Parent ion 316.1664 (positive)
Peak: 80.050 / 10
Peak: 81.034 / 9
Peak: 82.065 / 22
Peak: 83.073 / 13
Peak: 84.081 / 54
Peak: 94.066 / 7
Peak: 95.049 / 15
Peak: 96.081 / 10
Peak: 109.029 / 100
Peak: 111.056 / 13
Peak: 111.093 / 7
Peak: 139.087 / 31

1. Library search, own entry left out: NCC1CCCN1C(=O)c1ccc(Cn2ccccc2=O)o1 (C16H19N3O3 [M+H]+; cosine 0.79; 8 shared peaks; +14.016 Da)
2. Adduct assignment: [M+H]+
3. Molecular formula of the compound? C17H21N3O3
4. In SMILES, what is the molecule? C1CC(NC)CN(C(=O)c2ccc(Cn3ccccc3=O)o2)C1
5. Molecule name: 1-({5-[3-(methylamino)piperidine-1-carbonyl]furan-2-yl}methyl)-1,2-dihydropyridin-2-one
6. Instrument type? Bruker timsTOF Pro 2
7. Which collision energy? 60 eV
8. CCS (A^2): 169.9
